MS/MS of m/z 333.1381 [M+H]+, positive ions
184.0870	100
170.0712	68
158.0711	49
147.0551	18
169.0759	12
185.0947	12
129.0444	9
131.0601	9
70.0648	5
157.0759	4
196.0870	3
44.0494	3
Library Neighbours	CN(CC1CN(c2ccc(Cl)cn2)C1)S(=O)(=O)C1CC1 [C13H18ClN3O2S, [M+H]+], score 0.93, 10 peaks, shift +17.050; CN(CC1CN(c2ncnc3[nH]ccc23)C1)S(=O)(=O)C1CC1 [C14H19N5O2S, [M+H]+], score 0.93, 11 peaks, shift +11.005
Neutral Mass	332.1307
Formula	C16H20N4O2S
Precursor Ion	C16H21N4O2S+
Groups	sulfonamide, benzene ring
Smiles	CN(CC1CN(c2cnc3ccccc3n2)C1)S(=O)(=O)C1CC1
Name	N-methyl-N-{[1-(quinoxalin-2-yl)azetidin-3-yl]methyl}cyclopropanesulfonamide
Instrument	Orbitrap ID-X
Collision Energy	NCE 60
